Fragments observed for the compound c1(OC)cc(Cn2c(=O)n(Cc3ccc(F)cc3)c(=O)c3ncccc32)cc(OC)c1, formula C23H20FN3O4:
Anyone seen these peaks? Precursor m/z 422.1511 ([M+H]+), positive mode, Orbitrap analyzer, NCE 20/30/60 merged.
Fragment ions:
> 83.029,3
> 91.054,4 C7H7+
> 109.045,100 C7H6F+
> 121.065,3 C8H9O+
> 123.060,12
> 151.075,20 C9H11O2+
> 164.045,12 C7H6N3O2+
> 212.063,6
> 227.087,4
> 259.113,70
> 422.151,58 C23H21FN3O4+
